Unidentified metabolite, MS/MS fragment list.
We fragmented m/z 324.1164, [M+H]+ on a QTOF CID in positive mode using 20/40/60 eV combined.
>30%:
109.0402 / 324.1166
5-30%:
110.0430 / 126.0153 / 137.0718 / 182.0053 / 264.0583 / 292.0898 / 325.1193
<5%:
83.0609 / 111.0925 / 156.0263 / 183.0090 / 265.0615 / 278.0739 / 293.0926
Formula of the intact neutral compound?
C15H15F2N3O3
Please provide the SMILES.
C(C)n1nc(C)cc1C(=O)Nc1cc(F)c(F)cc1C(=O)OC
